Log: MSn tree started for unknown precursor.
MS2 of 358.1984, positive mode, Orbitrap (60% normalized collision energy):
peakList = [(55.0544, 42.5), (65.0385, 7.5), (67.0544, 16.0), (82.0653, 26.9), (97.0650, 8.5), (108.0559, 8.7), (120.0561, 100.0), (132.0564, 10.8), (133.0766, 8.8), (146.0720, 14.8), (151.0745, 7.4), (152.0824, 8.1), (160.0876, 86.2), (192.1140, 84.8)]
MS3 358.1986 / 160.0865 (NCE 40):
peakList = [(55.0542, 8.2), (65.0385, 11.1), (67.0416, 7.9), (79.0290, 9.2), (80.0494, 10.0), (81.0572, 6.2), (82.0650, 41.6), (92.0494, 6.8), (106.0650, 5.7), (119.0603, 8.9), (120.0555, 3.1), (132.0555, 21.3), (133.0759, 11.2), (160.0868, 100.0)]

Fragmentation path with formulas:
C17H24N7O2+, minus C8H14N4O2 gives C9H10N3+
Precursor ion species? [M+H]+. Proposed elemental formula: C17H23N7O2. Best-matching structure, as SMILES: COC1CC(CNC(=O)c2cn(CC3CC3)nn2)N(c2ccncn2)C1.
